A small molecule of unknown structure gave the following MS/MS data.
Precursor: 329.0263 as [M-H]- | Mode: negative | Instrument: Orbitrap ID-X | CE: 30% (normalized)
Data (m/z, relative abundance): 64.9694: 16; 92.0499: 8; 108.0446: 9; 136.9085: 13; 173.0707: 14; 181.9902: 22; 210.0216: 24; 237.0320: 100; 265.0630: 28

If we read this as [M-H]-, the neutral should be 329.0263 + 1.0073 = 330.0336 Da.
Q: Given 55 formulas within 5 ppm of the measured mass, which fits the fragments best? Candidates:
C13H7FN6O2S +0.2 ppm, 67%
C14H11N4O2PS -1.4 ppm, 84%
C12H14N2O5S2 -2.5 ppm, 94%
C10H8F2N6O3S -3.3 ppm, 88%
C12H14N2O5S2 is favoured by the fragmentation data (-2.5 ppm; RDBE 7).
Reading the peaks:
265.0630 C12H13N2O3S-, loss of sulfur dioxide (O2S)
237.0320 C10H9N2O3S-, loss of C2H4O2S
210.0216 C9H8NO3S-, loss of C3H5NO2S
181.9902 C7H4NO3S-, loss of C5H9NO2S
92.0499 C6H6N-, loss of C6H7NO5S2
64.9694 HO2S-, loss of C12H12N2O3S
Assigned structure O=C1CCS(=O)(=O)N1c1ccc(S(=O)(=O)NC2CC2)cc1; molecular formula C12H14N2O5S2.
